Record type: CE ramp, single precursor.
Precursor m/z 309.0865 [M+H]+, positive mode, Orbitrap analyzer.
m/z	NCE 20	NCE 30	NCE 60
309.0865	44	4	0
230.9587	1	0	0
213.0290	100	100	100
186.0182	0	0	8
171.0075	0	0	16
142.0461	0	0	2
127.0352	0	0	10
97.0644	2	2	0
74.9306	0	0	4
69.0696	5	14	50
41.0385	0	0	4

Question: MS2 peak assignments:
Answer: 213.0290 C9H7F2N2S+, 69.0696 C5H9+
Question: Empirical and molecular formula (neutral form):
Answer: C15H14F2N2OS
Question: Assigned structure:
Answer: c1(NC(=O)C2CCCC2)nc(-c2ccc(F)cc2F)cs1
Question: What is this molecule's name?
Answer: N-[4-(2,4-difluorophenyl)-1,3-thiazol-2-yl]cyclopentanecarboxamide
